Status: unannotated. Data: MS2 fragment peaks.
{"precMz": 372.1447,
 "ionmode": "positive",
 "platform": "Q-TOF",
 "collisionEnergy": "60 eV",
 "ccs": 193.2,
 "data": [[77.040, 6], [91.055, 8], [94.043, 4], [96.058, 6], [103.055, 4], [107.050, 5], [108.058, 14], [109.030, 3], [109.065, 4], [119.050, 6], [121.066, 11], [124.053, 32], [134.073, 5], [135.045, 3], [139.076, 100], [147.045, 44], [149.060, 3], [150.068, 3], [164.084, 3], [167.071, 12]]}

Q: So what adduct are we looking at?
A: [M+H]+
Q: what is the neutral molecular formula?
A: C20H21NO6
Q: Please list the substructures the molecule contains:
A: carboxylic acid; amide; methoxy; benzene ring
Q: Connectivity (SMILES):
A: COc1ccc(C(CC(=O)O)NC(=O)c2ccc3c(c2)CCO3)cc1OC
Q: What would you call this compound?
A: 3-[(2,3-dihydro-1-benzofuran-5-yl)formamido]-3-(3,4-dimethoxyphenyl)propanoic acid
